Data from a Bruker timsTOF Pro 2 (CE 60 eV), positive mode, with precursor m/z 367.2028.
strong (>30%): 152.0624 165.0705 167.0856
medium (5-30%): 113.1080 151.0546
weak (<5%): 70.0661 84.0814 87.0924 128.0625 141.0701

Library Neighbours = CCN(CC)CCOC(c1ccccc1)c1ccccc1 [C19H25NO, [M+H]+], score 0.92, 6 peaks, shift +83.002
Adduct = [M+H]+
Candidate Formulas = C13H28FN6O3P (+2.9 ppm), C22H26N2O3 (+3.2 ppm), C15H23FN8O2 (+7.4 ppm), C16H31FN2O4S (-9.1 ppm); 50 CHNOPSFCl formulas within 10 ppm
Formula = C22H26N2O3
Fragments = 167.0856 C13H11+; 165.0705 C13H9+; 113.1080 C6H13N2+; 84.0814 C5H10N+
Smiles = CC(CC(=O)O)N1CCN(C(=O)C(c2ccccc2)c2ccccc2)CC1
